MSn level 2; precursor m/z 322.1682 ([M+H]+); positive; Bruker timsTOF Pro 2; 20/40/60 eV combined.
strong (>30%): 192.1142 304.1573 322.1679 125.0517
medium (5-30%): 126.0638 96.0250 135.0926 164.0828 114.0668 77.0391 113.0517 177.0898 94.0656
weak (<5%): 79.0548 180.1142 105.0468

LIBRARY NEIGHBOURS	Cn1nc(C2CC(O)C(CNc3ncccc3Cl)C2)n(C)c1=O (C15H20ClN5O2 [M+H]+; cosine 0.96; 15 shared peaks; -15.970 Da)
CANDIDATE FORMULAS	C14H27NO5S (-0.2 ppm), C7H22ClF2N9O (+1.7 ppm), C15H20FN5O2 (+2.6 ppm), C16H29Cl2NO (-5.3 ppm), C10H18F3N9 (-8.7 ppm); 26 CHNOPSFCl formulas within 10 ppm
FORMULA	C15H20FN5O2
PRECURSOR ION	C15H21FN5O2+
FRAGMENTS	304.1573 C15H19FN5O+; 125.0517 C6H6FN2+; 96.0250 C5H3FN+
RDBE	8
GROUPS	alcohol, pyridine, aryl fluoride
SMILES	Cn1nc(C2CC(O)C(CNc3ncccc3F)C2)n(C)c1=O
